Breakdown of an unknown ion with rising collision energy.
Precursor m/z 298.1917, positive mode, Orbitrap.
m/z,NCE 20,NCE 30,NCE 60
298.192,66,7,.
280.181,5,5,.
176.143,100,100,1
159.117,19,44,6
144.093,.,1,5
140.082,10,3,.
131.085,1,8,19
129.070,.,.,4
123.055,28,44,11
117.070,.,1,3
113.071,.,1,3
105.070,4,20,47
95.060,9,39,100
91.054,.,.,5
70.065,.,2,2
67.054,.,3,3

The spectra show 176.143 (C12H18N+) as the strongest signal at low energy, with 95.060 (C5H7N2+) taking its place at high energy.
Adduct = [M+H]+
Fragments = 176.143 C12H18N+, 159.117 C12H15+, 131.085 C10H11+, 123.055 C6H7N2O+, 105.070 C8H9+, 95.060 C5H7N2+
Formula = C18H23N3O
Smiles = Cc1ccc(C2CCCCN2C(=O)Cc2ccn(C)n2)cc1
